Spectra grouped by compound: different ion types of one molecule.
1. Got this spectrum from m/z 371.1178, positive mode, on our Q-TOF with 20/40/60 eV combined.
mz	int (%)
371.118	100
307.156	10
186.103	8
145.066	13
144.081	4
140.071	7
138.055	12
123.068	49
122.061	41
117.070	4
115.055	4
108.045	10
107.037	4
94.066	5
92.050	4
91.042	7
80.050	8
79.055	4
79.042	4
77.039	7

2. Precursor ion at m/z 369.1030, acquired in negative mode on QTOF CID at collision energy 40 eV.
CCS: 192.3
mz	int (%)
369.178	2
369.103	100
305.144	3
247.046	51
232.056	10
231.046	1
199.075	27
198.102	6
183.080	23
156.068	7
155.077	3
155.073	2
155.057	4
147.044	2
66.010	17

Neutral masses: 370.1105 from 371.1178 as [M+H]+; 370.1103 from 369.1030 as [M-H]-.
1. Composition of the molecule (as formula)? C18H18N4O3S
2. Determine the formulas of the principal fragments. from the [M-H]- precursor, 232.056 C11H10N3OS-, 66.010 C2N3-
3. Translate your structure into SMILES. COc1cccc(CS(=O)(=O)c2nc(-c3ccc4c(c3)CCC4)n[nH]2)n1
